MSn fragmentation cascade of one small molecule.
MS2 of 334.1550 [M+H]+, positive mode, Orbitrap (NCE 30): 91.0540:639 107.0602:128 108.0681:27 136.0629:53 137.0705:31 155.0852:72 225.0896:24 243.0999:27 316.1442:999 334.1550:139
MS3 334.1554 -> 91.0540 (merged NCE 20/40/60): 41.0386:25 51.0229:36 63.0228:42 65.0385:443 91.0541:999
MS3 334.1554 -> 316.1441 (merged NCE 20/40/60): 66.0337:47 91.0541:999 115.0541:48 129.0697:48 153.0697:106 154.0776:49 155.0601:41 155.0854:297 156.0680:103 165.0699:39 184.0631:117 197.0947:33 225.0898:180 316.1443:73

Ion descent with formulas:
C20H20N3O2+ -(C13H13N3O2)-> C7H7+
C20H20N3O2+ -(H2O)-> C20H18N3O+
Question: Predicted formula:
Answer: C20H19N3O2
Question: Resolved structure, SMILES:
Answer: Cc1ncnc(C(=O)Nc2ccc(OCc3ccccc3)cc2)c1C
